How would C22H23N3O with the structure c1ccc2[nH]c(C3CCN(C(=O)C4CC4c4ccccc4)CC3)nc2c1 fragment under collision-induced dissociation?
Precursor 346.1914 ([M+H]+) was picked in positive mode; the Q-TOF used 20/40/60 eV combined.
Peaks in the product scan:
s [>30%]: 117.0705 [C9H9+] 127.0549 [C10H7+] 202.1349 [C12H16N3+] 346.1921 [C22H24N3O+] | m [5-30%]: 91.0545 [C7H7+] 115.0549 [C9H7+] 119.0611 [C7H7N2+] 145.0658 [C10H9O+] 185.1083 [C12H13N2+] 200.1190 [C12H14N3+] 228.1140 [C13H14N3O+] | w [<5%]: 82.0655 [C5H8N+]
CCS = 183.1
